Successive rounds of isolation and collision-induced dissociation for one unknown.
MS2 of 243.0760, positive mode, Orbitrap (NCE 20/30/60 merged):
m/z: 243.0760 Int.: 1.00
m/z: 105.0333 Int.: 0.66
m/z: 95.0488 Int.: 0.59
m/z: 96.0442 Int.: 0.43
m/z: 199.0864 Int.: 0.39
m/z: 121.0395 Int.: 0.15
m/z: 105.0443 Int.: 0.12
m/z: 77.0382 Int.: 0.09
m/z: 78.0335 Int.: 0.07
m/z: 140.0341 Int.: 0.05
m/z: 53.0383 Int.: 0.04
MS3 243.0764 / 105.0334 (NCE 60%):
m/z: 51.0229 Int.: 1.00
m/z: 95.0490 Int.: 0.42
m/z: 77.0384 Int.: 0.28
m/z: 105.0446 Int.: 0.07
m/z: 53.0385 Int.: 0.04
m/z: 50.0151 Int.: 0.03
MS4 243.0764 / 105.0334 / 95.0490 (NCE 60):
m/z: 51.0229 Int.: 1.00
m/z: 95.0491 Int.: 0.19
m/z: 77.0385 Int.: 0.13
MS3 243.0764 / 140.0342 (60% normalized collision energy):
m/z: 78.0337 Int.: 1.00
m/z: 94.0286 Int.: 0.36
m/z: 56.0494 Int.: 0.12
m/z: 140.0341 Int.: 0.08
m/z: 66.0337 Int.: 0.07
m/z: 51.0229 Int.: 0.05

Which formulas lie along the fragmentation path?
C13H11N2O3+, minus C6H6N2O2 gives C7H5O+
Precursor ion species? [M+H]+
Which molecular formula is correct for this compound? C13H10N2O3
Write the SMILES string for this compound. O=C(Nc1cnccc1C(=O)O)c1ccccc1
